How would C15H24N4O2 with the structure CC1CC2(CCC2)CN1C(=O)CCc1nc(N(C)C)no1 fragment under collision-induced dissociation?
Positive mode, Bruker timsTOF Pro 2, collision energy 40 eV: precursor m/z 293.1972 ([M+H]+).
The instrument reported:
strong (>30%): 67.054 100.040 109.101 208.134
medium (5-30%): 72.044 81.070 98.060 126.128 180.139
weak (<5%): 84.044 107.086 125.035 168.077
CCS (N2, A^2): 171.9
